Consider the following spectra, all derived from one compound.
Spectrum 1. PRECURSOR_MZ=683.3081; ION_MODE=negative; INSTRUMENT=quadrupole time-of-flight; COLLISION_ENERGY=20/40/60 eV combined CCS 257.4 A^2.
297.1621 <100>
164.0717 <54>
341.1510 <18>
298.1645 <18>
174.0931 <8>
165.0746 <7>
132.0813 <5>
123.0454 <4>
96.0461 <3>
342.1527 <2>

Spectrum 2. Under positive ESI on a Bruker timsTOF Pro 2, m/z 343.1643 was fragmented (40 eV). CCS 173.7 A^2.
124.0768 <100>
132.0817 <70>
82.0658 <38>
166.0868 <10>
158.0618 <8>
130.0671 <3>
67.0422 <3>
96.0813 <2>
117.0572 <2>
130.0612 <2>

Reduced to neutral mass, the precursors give 342.1577 from 683.3081 as [2M-H]-; 342.1570 from 343.1643 as [M+H]+.
- Molecular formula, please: C19H22N2O4
- What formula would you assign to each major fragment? from the [M+H]+ precursor, 166.0868 C9H12NO2+; 158.0618 C10H8NO+; 132.0817 C9H10N+; 124.0768 C7H10NO+; 82.0658 C5H8N+
- Predicted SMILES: O=C(O)C1CCN(C(=O)CC(C)c2c(C)noc2C)c2ccccc21
- Substance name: 1-[3-(3,5-dimethyl-1,2-oxazol-4-yl)butanoyl]-1,2,3,4-tetrahydroquinoline-4-carboxylic acid
